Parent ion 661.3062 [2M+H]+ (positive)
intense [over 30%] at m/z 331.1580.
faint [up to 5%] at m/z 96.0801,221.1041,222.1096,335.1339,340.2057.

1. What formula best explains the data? C17H19FN4O2
2. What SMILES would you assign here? O=C(Cc1noc(C23CCC2CNC3)n1)NCc1cccc(F)c1
3. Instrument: Bruker timsTOF Pro 2
4. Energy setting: 40 eV
5. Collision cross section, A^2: 239.6
